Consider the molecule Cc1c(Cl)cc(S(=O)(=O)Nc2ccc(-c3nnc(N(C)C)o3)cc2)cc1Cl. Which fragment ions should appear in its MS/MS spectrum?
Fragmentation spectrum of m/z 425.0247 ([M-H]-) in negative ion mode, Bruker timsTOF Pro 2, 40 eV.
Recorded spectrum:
117.0458[25], 158.9776[172], 222.9402[398], 275.0156[149], 338.9773[999], 339.9727[26], 352.9787[160], 410.0018[33]
CCS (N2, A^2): 202.9
